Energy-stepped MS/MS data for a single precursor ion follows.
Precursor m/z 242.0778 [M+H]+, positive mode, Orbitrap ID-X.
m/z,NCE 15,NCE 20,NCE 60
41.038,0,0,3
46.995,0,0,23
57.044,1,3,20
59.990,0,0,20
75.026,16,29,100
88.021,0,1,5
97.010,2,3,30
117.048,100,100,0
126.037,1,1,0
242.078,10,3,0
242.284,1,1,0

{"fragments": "117.048 C4H9N2S+; 97.010 C5H5S+; 59.990 CH2NS+; 57.044 C2H5N2+; 46.995 CH3S+", "formula": "C10H15N3S2", "smiles": "CCSC1=NCN(Cc2cccs2)CN1"}
